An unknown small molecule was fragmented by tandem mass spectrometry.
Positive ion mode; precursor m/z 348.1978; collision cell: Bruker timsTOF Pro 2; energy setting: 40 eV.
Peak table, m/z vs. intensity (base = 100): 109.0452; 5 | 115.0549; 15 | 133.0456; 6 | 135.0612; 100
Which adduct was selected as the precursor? [M+H]+. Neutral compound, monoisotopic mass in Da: 347.1897. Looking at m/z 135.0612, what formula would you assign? C9H8F+. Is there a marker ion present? 109.0452 = fluorobenzyl. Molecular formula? C20H26FNO3. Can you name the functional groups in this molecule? amide; alcohol; benzene ring; piperidine; aryl fluoride. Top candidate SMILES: CCOC1CC(O)C12CCN(C(=O)C1(c3ccccc3F)CC1)CC2.
